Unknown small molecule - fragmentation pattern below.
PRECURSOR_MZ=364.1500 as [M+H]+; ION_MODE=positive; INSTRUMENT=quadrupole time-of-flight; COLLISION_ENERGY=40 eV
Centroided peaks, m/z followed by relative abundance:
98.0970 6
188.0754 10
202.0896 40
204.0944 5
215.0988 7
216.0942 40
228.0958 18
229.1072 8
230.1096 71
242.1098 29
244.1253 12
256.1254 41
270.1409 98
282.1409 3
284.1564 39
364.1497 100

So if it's [M+H]+, the molecule itself is 364.1500 - 1.0073 = 363.1427 Da.
Mass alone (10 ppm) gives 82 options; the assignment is C18H22FN3O2S, error +2.9 ppm, RDBE 9.
Subformula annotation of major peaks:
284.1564 C17H19FN3+, loss of CH4O2S
270.1409 C16H17FN3+, loss of C2H6O2S
256.1254 C15H15FN3+, loss of C3H8O2S
244.1253 C14H15FN3+, loss of C4H8O2S
242.1098 C14H13FN3+, loss of C4H10O2S
230.1096 C13H13FN3+, loss of C5H10O2S
216.0942 C12H11FN3+, loss of C6H12O2S
Each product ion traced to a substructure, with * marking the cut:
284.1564 *CC1CCCN(c2ncc(C)c(-c3ccccc3F)n2)C1
270.1409 *C1CCCN(c2ncc(C)c(-c3ccccc3F)n2)C1
The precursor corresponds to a C18H22FN3O2S species with structure Cc1cnc(N2CCCC(CS(C)(=O)=O)C2)nc1-c1ccccc1F.
